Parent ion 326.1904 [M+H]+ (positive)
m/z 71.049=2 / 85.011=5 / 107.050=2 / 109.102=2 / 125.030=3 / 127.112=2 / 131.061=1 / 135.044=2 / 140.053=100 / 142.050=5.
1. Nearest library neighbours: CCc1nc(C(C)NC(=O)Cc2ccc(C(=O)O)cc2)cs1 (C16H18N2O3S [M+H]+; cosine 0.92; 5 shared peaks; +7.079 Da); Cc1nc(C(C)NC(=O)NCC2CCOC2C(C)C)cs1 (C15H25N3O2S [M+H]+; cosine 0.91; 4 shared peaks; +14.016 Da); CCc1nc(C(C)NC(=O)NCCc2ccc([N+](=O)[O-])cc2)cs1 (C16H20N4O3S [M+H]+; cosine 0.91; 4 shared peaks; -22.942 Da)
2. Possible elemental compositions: C13H28FN3O3S (-1.3 ppm), C16H27N3O2S (+2.2 ppm), C14H32NO3PS (-2.9 ppm); 26 CHNOPSFCl formulas within 10 ppm
3. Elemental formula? C16H27N3O2S
4. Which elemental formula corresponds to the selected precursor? C16H28N3O2S+
5. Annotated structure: c1sc(CC)nc1C(C)NC(=O)NC(C)CCC1CCCO1
6. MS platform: Bruker timsTOF Pro 2
7. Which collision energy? 40 eV
8. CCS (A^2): 178.2
